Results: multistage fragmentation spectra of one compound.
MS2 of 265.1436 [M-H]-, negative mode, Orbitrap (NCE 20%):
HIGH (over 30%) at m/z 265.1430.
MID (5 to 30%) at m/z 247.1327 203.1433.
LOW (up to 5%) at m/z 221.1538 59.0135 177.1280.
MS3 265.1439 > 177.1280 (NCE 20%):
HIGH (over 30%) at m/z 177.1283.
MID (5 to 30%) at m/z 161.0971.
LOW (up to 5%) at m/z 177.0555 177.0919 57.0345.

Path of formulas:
C15H21O4- -(C3H4O3)-> C12H17O-
{"formula": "C15H22O4", "class": "Organooxygen compounds / Alcohols and polyols", "smiles": "O=C(O)C(=C)C1CCC2(C)CCC(O)C2(C(C)=O)C1", "name": "Cyperanic acid", "main_genus": "Dittrichia"}
